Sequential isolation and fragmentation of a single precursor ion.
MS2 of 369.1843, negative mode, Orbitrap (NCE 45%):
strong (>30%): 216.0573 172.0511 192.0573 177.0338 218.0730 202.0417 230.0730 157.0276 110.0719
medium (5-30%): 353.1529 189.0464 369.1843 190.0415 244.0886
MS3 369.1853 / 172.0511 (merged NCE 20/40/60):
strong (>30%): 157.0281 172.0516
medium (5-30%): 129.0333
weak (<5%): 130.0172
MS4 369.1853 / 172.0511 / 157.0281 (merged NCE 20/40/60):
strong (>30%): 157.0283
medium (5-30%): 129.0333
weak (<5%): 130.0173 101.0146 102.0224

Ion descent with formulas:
C19H22FN6O-, minus C10H16FN3 gives C9H6N3O-, minus CH3 gives C8H3N3O-
Adduct: [M-H]-
Formula: C19H23FN6O
Smiles: n1c(C)cc(N2CCCC(Nc3ncnc4c(F)c(OC)ccc34)C2)n1C
Name: N-[1-(1,3-dimethyl-1H-pyrazol-5-yl)piperidin-3-yl]-8-fluoro-7-methoxyquinazolin-4-amine
